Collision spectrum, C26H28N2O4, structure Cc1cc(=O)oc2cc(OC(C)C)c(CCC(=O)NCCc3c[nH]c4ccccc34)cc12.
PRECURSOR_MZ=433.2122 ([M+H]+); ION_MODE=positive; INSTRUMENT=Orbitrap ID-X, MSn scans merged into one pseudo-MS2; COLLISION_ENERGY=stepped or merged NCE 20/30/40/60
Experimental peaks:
91.054 [13](C7H7+) 115.054 [22](C9H7+) 117.070 [16](C9H9+) 143.073 [15](C10H9N+) 144.081 [100](C10H10N+) 189.055 [24](C11H9O3+) 203.070 [28](C12H11O3+) 231.065 [82](C13H11O4+)
